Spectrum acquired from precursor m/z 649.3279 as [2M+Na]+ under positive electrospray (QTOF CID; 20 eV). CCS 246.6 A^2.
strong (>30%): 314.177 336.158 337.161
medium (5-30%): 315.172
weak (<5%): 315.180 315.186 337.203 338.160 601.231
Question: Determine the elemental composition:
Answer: C19H23NO3
